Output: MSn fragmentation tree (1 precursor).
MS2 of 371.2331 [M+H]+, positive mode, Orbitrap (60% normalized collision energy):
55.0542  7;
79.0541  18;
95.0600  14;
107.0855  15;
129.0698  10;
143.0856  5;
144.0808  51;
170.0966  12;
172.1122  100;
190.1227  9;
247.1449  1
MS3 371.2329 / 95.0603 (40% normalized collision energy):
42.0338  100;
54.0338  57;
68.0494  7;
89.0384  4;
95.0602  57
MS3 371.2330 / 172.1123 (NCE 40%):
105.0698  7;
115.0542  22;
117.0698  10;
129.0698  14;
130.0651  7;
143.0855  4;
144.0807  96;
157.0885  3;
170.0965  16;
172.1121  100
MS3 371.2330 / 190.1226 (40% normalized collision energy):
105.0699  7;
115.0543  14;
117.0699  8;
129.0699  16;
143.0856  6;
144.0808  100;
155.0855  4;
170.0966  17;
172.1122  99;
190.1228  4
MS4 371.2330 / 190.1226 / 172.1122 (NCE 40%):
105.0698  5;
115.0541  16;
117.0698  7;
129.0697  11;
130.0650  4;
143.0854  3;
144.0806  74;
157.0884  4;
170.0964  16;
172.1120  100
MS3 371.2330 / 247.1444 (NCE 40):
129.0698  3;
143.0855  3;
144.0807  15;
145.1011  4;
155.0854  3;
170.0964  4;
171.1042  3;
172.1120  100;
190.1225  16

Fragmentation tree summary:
C22H31N2O3+, minus C17H24O3 gives C5H7N2+
C22H31N2O3+, minus C10H17NO3 gives C12H14N+
C22H31N2O3+, minus C10H15NO2 gives C12H16NO+, minus H2O gives C12H14N+
C22H31N2O3+, minus C8H12O gives C14H19N2O2+
{"formula": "C22H30N2O3", "smiles": "O=C(CCC1CCCC1)NCC(=O)N1CCCC2(C1)OCc1ccccc12"}
